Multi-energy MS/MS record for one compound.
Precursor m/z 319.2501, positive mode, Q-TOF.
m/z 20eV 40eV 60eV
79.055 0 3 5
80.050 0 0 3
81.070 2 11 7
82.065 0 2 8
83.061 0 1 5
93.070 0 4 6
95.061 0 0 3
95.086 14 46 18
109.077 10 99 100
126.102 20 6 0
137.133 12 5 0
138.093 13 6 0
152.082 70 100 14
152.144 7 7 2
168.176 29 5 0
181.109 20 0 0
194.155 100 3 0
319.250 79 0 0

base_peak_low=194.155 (C12H20NO+); base_peak_high=109.077 (C6H9N2+)
{"adduct": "[M+H]+", "formula": "C18H30N4O", "smiles": "CC(C)C1N(C(=O)NCCc2cnn(C)c2)CC12CCCCC2"}
